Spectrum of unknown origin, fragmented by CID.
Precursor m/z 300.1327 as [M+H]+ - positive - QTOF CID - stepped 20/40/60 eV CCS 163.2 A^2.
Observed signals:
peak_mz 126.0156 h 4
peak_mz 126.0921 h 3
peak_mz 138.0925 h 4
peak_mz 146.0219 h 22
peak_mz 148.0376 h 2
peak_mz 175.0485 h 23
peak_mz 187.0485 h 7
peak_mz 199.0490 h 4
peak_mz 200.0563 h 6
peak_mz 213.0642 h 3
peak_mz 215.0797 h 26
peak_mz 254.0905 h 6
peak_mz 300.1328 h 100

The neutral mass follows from [M+H]+ as 300.1327 - 1.0073 = 299.1254 Da.
My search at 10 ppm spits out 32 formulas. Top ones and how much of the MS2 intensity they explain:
C9H22FN5OS2 +1.5 ppm, 89%
C9H22N3O6P +2.7 ppm, 91%
C14H16F3N3O +2.9 ppm, 96%
C12H13N9O +3.7 ppm, 92%
C11H17N5O5 +8.2 ppm, 88%
Taking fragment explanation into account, C14H16F3N3O ranks highest (+2.9 ppm; RDBE 7).
Main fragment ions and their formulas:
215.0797 C10H10F3N2+, loss of C4H7NO
200.0563 C9H7F3N2+, loss of C5H10NO
187.0485 C8H6F3N2+, loss of C6H11NO
175.0485 C7H6F3N2+, loss of C7H11NO
146.0219 C6H3F3N+, loss of C8H14N2O
Structural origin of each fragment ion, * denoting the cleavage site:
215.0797 *C1CCN(c2cc(C(F)(F)F)ccn2)C1
200.0563 *CCN(C*)c1cc(C(F)(F)F)ccn1
146.0219 *c1cc(C(F)(F)F)ccn1
This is 1'-[4-(trifluoromethyl)pyridin-2-yl]-[1,3'-bipyrrolidin]-2-one (C14H16F3N3O): O=C1CCCN1C1CCN(c2cc(C(F)(F)F)ccn2)C1
